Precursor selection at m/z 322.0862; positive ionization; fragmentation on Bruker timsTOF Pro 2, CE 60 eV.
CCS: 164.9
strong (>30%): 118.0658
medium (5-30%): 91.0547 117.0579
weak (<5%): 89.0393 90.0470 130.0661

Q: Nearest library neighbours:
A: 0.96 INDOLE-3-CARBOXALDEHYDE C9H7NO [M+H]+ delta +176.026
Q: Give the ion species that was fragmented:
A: [M+H]+
Q: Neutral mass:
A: 321.0783
Q: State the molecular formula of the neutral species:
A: C14H15N3O4S
Q: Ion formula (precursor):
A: C14H16N3O4S+
Q: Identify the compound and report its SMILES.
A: Cn1ccc(S(=O)(=O)N2CC(CC(=O)O)c3ccccc32)n1
